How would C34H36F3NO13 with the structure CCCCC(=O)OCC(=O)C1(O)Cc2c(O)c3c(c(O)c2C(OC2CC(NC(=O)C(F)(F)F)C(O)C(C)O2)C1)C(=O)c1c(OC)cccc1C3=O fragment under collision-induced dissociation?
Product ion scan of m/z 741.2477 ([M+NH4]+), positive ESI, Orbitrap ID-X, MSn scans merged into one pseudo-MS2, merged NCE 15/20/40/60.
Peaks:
over 30%: 57.070,85.064,277.049,305.044,333.039,379.081
5 to 30%: 67.054,69.033,95.049,113.059,226.068,249.054,307.060,346.046,463.138,481.150
